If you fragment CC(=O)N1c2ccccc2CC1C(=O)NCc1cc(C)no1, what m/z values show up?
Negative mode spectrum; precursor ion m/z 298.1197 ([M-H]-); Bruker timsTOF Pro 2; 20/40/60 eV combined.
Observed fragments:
- BIG PEAKS [> 30 %]: 256.109 [C14H14N3O2-]
- MID-SIZE PEAKS [5–30 %]: 98.025 [C4H4NO2-],116.051 [C8H6N-]
- SMALL PEAKS [≤ 5 %]: 144.046 [C9H6NO-],158.061 [C10H8NO-],161.072 [C9H9N2O-],173.072 [C10H9N2O-],215.083 [C12H11N2O2-],298.120 [C16H16N3O3-]
